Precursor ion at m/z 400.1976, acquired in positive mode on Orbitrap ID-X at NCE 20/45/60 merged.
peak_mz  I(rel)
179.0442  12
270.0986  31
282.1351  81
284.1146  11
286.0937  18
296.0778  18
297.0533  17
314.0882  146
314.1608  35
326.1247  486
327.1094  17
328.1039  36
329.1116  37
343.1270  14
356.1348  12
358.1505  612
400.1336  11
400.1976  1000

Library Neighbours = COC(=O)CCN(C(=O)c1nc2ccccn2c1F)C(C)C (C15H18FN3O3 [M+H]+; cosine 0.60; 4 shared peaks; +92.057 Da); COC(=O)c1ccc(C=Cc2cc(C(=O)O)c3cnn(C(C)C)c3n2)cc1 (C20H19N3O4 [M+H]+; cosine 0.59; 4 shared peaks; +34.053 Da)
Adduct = [M+H]+
Formula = C20H25N5O4
Fragments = 358.1505 C17H20N5O4+, 329.1116 C15H15N5O4+, 326.1247 C16H16N5O3+, 314.0882 C14H12N5O4+, 282.1351 C15H16N5O+
Neutral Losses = C3H6 (propene) to 358.1505
Smiles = CCC1C(=O)N(C)c2cnc(Nc3ccc(C(=O)O)cc3OC)nc2N1C(C)C
